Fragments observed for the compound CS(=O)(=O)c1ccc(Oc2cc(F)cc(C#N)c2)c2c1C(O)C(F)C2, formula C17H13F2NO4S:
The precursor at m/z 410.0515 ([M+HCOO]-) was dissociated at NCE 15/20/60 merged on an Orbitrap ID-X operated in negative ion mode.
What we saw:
> 30 %	344.0378
5–30 %	44.9977	136.0199 [C7H3FNO-]	265.0534
≤ 5 %	65.0039	145.0289 [C9H5O2-]	264.0453
